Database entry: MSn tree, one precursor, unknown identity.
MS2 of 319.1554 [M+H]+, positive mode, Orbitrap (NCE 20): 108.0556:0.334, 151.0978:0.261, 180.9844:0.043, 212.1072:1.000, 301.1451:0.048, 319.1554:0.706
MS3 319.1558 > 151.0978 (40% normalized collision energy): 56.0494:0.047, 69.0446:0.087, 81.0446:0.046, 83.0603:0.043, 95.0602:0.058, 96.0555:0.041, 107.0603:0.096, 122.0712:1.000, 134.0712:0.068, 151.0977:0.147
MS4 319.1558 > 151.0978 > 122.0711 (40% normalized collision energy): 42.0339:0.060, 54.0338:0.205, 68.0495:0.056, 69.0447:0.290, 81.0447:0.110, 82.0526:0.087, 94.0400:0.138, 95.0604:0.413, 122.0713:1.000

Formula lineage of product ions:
C19H19N4O+ -(C12H8O)-> C7H11N4+ -(CH3N)-> C6H8N3+
{"formula": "C19H18N4O", "smiles": "O=C(Cc1cccc2ccccc12)NCCn1ccn2nccc12"}
